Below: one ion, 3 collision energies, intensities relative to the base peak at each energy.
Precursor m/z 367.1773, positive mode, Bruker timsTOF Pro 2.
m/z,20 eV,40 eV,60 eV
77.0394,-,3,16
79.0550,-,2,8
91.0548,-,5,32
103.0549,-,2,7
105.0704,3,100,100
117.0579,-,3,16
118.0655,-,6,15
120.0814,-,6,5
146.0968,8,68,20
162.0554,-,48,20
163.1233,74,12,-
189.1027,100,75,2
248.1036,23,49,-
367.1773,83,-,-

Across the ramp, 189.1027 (C11H13N2O+) is the base peak at the low end and 105.0704 (C8H9+) at the high end.
1. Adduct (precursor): [M+H]+
2. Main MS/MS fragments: 248.1036 C12H14N3O3+; 189.1027 C11H13N2O+; 163.1233 C10H15N2+; 162.0554 C9H8NO2+; 146.0968 C10H12N+; 118.0655 C8H8N+; 117.0579 C8H7N+; 105.0704 C8H9+
3. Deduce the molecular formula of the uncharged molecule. C20H22N4O3
4. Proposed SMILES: O=C(NCCN1Cc2ccccc2C1)NCCn1c(=O)oc2ccccc21
